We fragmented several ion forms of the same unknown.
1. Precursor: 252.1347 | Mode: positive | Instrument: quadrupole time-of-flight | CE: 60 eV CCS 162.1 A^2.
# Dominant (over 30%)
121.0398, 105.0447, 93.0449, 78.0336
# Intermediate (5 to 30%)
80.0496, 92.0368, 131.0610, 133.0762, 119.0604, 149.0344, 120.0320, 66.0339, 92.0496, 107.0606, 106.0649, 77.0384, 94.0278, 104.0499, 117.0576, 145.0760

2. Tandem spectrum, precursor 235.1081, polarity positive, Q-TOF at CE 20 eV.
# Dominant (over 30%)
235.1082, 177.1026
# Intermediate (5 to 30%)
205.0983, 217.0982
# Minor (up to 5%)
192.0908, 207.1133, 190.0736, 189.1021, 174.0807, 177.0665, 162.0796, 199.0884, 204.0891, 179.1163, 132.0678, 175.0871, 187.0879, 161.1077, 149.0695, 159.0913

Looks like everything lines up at 251.1274 from 252.1347 as [M+H]+; 251.1274 from 235.1081 as [M+H-NH3]+ neutral.
formula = C12H17N3O3
fragments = from the [M+H]+ precursor, 121.0398 C6H5N2O+, 105.0447 C6H5N2+, 93.0449 C5H5N2+, 80.0496 C5H6N+, 78.0336 C5H4N+
smiles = n1cc(NCC2(C)COC2)cc(C(N)=O)c1OC
name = 2-methoxy-5-{[(3-methyloxetan-3-yl)methyl]amino}pyridine-3-carboxamide
